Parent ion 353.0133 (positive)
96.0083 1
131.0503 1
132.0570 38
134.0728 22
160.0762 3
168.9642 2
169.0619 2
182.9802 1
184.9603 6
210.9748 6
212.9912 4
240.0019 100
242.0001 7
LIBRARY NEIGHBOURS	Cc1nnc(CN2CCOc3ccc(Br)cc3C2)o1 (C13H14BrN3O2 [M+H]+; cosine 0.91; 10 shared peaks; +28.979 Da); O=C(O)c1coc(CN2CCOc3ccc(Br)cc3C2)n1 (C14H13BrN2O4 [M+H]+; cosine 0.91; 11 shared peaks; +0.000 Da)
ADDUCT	[M+H]+
NEUTRAL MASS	352.0059
FORMULA	C14H13BrN2O4
PRECURSOR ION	C14H14BrN2O4+
GROUPS	carboxylic acid; tertiary amine; benzene ring; aryl bromide
SMILES	O=C(O)c1coc(CN2CCOc3cc(Br)ccc3C2)n1
INSTRUMENT	Bruker timsTOF Pro 2
COLLISION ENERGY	40 eV
CCS	174.2
